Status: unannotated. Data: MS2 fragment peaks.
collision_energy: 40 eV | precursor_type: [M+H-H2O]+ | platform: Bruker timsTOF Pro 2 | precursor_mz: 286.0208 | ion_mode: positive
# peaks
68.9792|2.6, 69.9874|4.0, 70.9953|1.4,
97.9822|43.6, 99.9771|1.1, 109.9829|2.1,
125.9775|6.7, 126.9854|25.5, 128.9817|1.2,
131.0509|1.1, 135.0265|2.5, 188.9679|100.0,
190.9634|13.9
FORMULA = C11H13NO5S2
RDBE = 6
SMILES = CS(=O)(=O)c1ccc(C(=O)NCC2(C(=O)O)CC2)s1
